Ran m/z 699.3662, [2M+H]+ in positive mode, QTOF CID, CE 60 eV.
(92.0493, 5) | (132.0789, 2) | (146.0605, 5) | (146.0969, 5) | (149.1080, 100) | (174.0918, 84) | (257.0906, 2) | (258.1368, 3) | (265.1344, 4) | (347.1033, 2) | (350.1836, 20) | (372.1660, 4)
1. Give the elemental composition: C21H23N3O2
2. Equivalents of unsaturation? 12
3. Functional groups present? amide; benzene ring; pyridine; indole
4. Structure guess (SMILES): C1CC1N(Cc1cccnc1)C(=O)Cc1c[nH]c2cccc(OCC)c12
